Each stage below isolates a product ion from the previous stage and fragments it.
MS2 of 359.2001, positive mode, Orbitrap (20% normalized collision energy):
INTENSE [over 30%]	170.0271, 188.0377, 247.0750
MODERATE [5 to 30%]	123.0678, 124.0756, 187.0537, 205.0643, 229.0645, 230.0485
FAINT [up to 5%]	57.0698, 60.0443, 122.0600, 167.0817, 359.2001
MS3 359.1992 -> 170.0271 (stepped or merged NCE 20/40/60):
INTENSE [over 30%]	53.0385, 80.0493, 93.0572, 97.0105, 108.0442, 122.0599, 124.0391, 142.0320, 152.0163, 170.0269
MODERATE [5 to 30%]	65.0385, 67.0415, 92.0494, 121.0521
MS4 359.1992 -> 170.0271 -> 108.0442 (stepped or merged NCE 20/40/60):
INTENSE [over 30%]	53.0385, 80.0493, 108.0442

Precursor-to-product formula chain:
C17H31N2O4S+ -(C10H23NO2)-> C7H8NO2S+ -(CH2OS)-> C6H6NO+
Adduct	[M+H]+
Formula	C17H30N2O4S
Name	2-acetyl-5,5-dioxo-N-(2,4,4-trimethylpentan-2-yl)-5lambda6-thia-2-azaspiro[3.4]octane-8-carboxamide
Smiles	CC(=O)N1CC2(C1)C(C(=O)NC(C)(C)CC(C)(C)C)CCS2(=O)=O
